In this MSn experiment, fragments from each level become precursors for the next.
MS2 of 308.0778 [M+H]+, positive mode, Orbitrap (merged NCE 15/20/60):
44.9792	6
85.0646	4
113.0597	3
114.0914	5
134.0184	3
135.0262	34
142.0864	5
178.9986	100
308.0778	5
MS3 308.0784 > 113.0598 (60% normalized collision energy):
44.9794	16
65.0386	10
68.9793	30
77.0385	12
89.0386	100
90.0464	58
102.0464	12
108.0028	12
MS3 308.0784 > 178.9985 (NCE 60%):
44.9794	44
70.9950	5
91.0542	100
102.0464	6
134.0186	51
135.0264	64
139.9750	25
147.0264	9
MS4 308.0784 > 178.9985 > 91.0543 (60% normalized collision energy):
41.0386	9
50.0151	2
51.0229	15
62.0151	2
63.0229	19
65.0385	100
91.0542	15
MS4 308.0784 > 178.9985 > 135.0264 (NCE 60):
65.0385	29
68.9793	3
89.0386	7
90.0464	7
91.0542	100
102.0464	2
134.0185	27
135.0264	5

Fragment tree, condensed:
C15H18NO2S2+ -(C9H9NS2)-> C6H9O2+
C15H18NO2S2+ -(C6H11NO2)-> C9H7S2+ -(CS)-> C8H7S+
1. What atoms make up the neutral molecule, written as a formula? C15H17NO2S2
2. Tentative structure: O=C(NCc1cc(-c2ccsc2)cs1)C1CCOCC1
